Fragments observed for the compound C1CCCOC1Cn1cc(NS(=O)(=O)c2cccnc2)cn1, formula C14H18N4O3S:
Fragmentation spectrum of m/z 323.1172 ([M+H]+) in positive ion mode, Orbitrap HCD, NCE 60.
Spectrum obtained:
144.0111; I=0.33 | 96.0553; I=0.66 | 85.0645; I=0.59 | 81.0696; I=1.00 | 79.0539; I=0.65 | 69.0444; I=0.16 | 55.0540; I=0.20 | 43.0177; I=0.84
